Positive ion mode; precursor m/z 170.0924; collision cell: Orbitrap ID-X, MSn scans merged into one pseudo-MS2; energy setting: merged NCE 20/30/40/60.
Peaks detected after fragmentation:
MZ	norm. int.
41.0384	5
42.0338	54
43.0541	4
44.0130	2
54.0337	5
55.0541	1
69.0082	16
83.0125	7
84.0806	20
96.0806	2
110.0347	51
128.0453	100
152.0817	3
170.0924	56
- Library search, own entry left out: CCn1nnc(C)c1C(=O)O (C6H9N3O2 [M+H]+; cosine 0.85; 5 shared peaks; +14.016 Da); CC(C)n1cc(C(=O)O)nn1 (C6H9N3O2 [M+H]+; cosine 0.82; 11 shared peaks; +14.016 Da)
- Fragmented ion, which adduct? [M+H]+
- Neutral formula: C7H11N3O2
- For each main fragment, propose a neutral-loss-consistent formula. 128.0453 C4H6N3O2+; 110.0347 C4H4N3O+; 43.0541 C3H7+; 41.0384 C3H5+
- Which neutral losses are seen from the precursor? C3H6 (propene) to 128.0453
- Predicted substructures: carboxylic acid
- Structure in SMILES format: Cc1c(C(=O)O)nnn1C(C)C
